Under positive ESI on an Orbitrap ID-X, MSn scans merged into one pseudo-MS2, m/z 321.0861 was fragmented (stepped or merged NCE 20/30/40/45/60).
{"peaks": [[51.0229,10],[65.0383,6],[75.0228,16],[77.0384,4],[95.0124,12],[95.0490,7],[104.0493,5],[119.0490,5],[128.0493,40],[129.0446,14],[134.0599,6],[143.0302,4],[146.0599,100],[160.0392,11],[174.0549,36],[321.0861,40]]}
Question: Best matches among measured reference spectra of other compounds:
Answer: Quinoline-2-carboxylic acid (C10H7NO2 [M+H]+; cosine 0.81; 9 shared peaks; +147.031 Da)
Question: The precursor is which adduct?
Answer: [M+H]+
Question: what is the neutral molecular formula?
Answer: C18H12N2O4
Question: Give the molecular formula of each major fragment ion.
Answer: 174.0549 C10H8NO2+, 146.0599 C9H8NO+, 128.0493 C9H6N+
Question: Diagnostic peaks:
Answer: 77.0384 = phenyl
Question: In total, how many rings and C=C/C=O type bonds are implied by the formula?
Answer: 14
Question: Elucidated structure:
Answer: O=C(OCc1cc(-c2ccco2)on1)c1ccc2ccccc2n1
